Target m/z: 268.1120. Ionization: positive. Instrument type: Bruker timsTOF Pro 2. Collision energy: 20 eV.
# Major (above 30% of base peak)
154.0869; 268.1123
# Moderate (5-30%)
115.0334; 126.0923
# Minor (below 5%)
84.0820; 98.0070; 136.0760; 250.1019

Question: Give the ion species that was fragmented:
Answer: [M+H]+
Question: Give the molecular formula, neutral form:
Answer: C12H17N3O2S
Question: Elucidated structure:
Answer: CN1CCCCC(C(=O)NCc2nccs2)C1=O
